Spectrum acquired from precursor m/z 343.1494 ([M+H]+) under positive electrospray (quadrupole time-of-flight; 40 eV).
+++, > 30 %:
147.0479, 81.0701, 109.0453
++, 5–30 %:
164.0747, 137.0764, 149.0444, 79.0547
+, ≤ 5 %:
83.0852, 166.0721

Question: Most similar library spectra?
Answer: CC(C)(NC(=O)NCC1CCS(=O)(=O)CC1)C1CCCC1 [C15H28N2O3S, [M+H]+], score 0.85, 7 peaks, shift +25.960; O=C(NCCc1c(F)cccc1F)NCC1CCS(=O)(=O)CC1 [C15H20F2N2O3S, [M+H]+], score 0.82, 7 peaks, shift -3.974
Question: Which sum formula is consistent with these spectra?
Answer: C16H23FN2O3S
Question: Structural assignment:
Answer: CC(Cc1ccc(F)cc1)NC(=O)NCC1CCS(=O)(=O)CC1
Question: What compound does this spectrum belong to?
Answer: 1-[(1,1-dioxo-1lambda6-thian-4-yl)methyl]-3-[1-(4-fluorophenyl)propan-2-yl]urea
